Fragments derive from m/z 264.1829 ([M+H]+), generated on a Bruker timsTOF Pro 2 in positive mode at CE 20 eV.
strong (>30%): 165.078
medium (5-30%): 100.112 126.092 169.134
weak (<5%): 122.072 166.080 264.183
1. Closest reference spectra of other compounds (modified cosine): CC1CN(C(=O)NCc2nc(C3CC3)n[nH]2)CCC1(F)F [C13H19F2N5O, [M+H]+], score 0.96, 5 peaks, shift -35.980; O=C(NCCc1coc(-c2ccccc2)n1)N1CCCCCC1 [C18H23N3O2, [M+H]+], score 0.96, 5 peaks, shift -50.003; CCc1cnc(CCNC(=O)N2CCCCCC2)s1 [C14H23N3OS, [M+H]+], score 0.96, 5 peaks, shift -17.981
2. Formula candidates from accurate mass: C10H22FN5O2 (-0.5 ppm), C12H26ClN3O (-3.1 ppm), C13H21N5O (+3.9 ppm), C10H25N5OS (-9.0 ppm); 7 CHNOPSFCl formulas within 10 ppm
3. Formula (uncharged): C13H21N5O
4. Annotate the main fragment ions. 169.134 C9H17N2O+; 165.078 C7H9N4O+; 126.092 C7H12NO+; 122.072 C6H8N3+; 100.112 C6H14N+
5. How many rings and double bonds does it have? 6
6. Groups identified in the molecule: urea, piperidine, pyrimidine
7. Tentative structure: C1CCN(C(=O)NCCNc2ncccn2)CC1C
